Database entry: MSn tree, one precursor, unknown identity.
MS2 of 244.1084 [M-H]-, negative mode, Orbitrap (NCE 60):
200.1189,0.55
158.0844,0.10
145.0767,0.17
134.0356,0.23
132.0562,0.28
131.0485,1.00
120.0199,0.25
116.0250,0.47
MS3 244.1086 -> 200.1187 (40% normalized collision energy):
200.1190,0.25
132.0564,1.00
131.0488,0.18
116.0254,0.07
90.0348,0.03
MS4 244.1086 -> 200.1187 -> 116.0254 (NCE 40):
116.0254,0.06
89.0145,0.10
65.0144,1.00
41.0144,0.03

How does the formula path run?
C13H14N3O2- -(CO2)-> C12H14N3- -(C6H12)-> C6H2N3-
1. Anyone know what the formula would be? C13H15N3O2
2. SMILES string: Cc1cc(C(=O)O)c2cnn(C3CCCC3)c2n1
